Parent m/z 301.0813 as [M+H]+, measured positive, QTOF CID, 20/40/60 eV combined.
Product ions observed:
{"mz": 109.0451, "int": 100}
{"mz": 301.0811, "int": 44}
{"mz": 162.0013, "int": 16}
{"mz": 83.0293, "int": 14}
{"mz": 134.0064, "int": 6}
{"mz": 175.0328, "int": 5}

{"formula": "C16H13FN2OS", "name": "N-[(3-fluorophenyl)methyl]-N-methyl-1,3-benzothiazole-6-carboxamide", "smiles": "CN(Cc1cccc(F)c1)C(=O)c1ccc2ncsc2c1"}
